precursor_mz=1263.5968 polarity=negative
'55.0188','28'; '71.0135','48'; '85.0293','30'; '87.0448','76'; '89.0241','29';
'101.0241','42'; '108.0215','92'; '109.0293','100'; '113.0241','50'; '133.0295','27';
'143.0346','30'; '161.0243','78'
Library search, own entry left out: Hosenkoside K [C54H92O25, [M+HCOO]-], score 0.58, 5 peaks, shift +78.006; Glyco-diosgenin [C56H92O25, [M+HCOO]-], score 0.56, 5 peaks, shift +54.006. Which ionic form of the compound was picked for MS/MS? [M-H]-. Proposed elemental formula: C60H96O28. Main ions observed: 113.0241 C5H5O3-; 87.0448 C4H7O2-; 71.0135 C3H3O2-. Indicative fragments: 113.0241 = hexuronic-acid or hexose ring fragment. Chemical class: Terpene glycosides. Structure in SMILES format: CC(=O)OC1C(OC(=O)C(C)C)C2(CO)C(CC1(C)C)C1=CCC3C4(C)CCC(OC5OC(C)C(OC6OC(C(=O)O)C(O)C(OC7OC(CO)C(O)C(O)C7OC7OC(CO)C(O)C(O)C7O)C6O)C(O)C5O)C(C)(C)C4CCC3(C)C1(C)C(O)C2O. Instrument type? Orbitrap ID-X, MSn scans merged into one pseudo-MS2. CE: merged NCE 20/30/40/45/60.
